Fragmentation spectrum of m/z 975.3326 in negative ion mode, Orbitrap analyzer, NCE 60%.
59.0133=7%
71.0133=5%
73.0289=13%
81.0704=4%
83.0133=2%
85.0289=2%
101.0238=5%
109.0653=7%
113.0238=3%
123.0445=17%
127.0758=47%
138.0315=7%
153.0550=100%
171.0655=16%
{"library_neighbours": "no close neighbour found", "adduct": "[M+HCOO]-", "formula": "C42H58O23", "precursor_ion": "C43H59O25-", "fragments": "171.0655 C8H11O4-; 138.0315 C7H6O3-; 101.0238 C4H5O3-; 73.0289 C3H5O2-; 71.0133 C3H3O2-; 59.0133 C2H3O2-", "diagnostic_ions": "113.0238 = hexuronic-acid or hexose ring fragment, 59.0133 = acetate or sugar cross-ring ion", "smiles": "CC(=O)OCC1OC(OC(CC(=O)OCc2ccc(OC3OC(CO)C(O)C(O)C3O)cc2)(CC(C)C)C(=O)OCc2ccc(OC3OC(CO)C(O)C(O)C3O)cc2)C(O)C(O)C1O", "name": "Gymnoside III", "main_genus": "Gymnadenia"}
